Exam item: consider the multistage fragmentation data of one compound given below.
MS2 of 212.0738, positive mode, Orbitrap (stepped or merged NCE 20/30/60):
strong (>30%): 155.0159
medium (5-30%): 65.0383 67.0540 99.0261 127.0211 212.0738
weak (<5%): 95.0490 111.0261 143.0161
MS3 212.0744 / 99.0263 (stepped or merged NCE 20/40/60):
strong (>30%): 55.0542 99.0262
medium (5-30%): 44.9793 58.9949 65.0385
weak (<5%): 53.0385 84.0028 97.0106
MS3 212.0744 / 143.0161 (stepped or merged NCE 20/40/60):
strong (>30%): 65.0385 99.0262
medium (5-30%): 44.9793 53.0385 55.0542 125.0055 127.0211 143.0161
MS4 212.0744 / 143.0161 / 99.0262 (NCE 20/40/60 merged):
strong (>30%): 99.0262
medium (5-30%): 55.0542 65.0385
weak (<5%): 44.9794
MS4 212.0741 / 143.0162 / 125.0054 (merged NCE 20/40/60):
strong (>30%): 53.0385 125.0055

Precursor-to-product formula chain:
C10H14NO2S+, minus C5H7NO2 gives C5H7S+
C10H14NO2S+, minus C4H7N gives C6H7O2S+, minus CO2 gives C5H7S+
C10H14NO2S+, minus C4H7N gives C6H7O2S+, minus H2O gives C6H5OS+
Q: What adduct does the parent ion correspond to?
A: [M+H]+
Q: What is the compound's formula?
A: C10H13NO2S
Q: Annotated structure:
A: CC(C)N1Cc2cc(C(=O)O)sc2C1
